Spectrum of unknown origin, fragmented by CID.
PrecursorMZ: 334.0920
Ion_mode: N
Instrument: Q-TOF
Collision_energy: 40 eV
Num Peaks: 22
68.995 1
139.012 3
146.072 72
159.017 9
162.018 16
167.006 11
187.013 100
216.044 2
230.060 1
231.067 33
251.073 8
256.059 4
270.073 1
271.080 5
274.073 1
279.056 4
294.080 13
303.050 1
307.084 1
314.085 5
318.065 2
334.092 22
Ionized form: [M-H]-
Major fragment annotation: 314.085 C15H10F2N5O-, 294.080 C15H9FN5O-, 279.056 C14H6FN5O-, 187.013 C7H2F3N2O-, 167.006 C7HF2N2O-, 159.017 C6H2F3N2-, 146.072 C8H8N3-
What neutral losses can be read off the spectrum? FH (hydrogen fluoride) to 314.085
Chemical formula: C15H12F3N5O
Enter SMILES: Cc1nn(C)c2ncc(C(=O)Nc3cc(C(F)(F)F)ccn3)cc12
